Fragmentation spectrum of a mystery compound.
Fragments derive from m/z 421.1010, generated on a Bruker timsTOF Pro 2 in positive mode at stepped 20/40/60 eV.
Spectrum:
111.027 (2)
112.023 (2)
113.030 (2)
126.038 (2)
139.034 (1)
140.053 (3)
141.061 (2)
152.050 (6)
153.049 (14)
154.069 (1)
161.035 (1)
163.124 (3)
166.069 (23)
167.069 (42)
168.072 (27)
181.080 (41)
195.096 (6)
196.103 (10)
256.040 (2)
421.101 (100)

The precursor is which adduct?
[M+H]+
State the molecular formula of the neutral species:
C18H20N4O4S2
Molecular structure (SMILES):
c1(S(=O)(=O)N(C)C2CCCc3nc(CC)sc32)ccc2[nH]c(=O)[nH]c(=O)c2c1
